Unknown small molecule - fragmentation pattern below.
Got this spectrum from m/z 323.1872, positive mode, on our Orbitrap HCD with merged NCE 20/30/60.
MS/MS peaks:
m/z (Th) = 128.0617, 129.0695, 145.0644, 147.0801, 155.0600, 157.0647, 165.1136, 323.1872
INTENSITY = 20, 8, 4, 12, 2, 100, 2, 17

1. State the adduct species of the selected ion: [M+H]+
2. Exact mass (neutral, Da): 322.1794
3. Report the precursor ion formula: C19H23N4O+
4. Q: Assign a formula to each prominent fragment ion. 157.0647 C11H9O+; 129.0695 C10H9+; 128.0617 C10H8+
5. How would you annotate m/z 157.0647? C11H9O+
6. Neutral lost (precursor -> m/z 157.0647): C8H14N4
7. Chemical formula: C19H22N4O
8. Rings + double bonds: 11
9. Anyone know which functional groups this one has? amide, benzene ring, piperidine
10. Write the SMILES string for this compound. Cn1cnnc1C1CCN(C(=O)c2ccc3c(c2)CCC=C3)CC1
